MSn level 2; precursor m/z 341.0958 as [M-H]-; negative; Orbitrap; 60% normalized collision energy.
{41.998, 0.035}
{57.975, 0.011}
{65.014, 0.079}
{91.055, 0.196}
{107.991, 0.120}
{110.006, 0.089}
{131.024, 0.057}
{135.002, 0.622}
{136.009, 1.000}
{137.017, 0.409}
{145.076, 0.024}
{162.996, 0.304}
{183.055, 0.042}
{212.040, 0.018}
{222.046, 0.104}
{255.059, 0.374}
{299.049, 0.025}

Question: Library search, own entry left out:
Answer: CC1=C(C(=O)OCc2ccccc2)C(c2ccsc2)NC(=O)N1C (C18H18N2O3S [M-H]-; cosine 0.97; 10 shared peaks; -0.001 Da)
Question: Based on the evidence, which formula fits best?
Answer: C18H18N2O3S
Question: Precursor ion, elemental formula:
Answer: C18H17N2O3S-
Question: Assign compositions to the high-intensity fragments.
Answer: 137.017 C6H5N2S-, 136.009 C6H4N2S-, 135.002 C6H3N2S-
Question: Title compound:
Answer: isopropyl 4-cyano-3-methyl-5-[(phenylacetyl)amino]-2-thiophenecarboxylate
Question: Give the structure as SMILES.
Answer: Cc1c(C(=O)OC(C)C)sc(NC(=O)Cc2ccccc2)c1C#N
